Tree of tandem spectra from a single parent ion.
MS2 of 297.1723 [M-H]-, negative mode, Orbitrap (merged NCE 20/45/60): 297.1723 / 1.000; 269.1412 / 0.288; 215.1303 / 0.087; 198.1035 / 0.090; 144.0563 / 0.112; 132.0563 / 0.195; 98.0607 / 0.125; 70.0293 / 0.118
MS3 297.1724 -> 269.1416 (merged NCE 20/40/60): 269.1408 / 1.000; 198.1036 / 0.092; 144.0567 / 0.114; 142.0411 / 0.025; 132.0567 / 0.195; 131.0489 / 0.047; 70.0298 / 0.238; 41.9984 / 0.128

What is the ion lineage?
C17H21N4O- -(C2H4)-> C15H17N4O-
What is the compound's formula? C17H22N4O. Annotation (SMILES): O=C(NC1CCN(c2nc3ccccc3[nH]2)CC1)C1CCC1.
